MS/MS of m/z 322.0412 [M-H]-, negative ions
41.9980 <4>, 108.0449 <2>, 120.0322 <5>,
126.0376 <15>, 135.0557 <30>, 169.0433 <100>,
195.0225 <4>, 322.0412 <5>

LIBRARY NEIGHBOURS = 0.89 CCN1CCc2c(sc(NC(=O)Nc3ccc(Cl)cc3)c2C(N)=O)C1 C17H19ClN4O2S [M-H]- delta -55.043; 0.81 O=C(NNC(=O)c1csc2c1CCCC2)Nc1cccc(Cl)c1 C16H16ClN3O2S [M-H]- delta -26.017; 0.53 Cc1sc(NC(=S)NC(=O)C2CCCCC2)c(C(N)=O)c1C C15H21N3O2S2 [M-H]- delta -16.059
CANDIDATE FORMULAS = C10H4F3N9O (-1.9 ppm), C15H15ClNO3P (+2.1 ppm), C14H14ClN3O2S (-3.2 ppm); 41 CHNOPSFCl formulas within 5 ppm
FORMULA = C14H14ClN3O2S
FRAGMENTS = 135.0557 C7H7N2O-; 41.9980 CNO-
DIAGNOSTIC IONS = 41.9980 = cyanate
SMILES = Cc1sc(NC(=O)Nc2ccc(Cl)cc2)c(C(N)=O)c1C
INSTRUMENT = Orbitrap ID-X
COLLISION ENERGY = NCE 15/20/60 merged
